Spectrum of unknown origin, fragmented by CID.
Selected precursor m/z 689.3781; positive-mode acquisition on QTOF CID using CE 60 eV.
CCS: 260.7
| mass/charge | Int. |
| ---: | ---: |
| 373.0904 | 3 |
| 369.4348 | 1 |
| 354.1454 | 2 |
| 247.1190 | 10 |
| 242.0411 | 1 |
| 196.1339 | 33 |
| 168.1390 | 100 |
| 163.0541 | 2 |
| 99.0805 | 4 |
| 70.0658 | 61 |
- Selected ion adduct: [2M+H]+
- Enter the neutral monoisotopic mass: 344.1848
- Deduce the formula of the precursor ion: C36H49N8O6+
- Product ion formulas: 247.1190 C12H15N4O2+, 196.1339 C11H18NO2+, 168.1390 C10H18NO+, 99.0805 C6H11O+, 70.0658 C4H8N+
- Propose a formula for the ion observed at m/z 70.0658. C4H8N+
- Which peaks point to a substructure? 70.0658 = pyrrolinium (proline/pyrrolidine immonium)
- What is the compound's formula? C18H24N4O3
- Hydrogen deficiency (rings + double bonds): 9
- Identify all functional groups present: amide; benzene ring; pyrrolidine; imidazole
- Assigned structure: CC(C)(C)CC(=O)N1CCCC1C(=O)Nc1ccc2[nH]c(=O)[nH]c2c1
